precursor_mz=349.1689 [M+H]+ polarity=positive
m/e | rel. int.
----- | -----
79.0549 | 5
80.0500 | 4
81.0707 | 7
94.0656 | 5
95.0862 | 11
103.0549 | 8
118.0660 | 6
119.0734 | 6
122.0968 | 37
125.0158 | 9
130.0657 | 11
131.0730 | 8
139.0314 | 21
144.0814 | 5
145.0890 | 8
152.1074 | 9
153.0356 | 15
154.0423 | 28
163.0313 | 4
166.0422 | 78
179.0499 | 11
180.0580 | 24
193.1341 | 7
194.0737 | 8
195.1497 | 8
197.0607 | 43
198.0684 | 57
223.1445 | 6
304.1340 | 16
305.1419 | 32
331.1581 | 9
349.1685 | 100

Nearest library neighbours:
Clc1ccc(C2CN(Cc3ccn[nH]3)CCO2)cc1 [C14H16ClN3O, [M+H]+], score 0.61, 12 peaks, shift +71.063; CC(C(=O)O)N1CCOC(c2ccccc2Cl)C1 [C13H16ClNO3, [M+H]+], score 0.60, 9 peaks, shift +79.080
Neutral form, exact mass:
348.1605
Candidate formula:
C19H25ClN2O2
Resolved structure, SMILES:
c1(C2CN(CCCC3(C#N)CCOCC3)CCO2)cccc(Cl)c1
Instrument:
Bruker timsTOF Pro 2
Collision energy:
40 eV
